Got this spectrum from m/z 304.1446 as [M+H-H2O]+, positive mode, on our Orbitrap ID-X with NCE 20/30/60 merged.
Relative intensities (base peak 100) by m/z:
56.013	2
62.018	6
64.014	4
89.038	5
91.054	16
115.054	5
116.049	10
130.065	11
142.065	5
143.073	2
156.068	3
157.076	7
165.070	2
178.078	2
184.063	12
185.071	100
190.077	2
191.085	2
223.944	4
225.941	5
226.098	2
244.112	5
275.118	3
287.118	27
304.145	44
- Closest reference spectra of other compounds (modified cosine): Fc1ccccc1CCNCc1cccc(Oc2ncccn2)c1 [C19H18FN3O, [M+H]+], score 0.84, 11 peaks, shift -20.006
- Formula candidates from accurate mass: C19H19N3O2 (+0.5 ppm), C12H19N9S (-1.6 ppm), C14H20ClN7 (+3.2 ppm); 17 CHNOPSFCl formulas within 5 ppm
- What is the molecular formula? C19H19N3O2
- Precursor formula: C19H18N3O+
- Which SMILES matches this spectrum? c1ccc(CNCC(O)c2ccccc2)cc1Oc1ncccn1
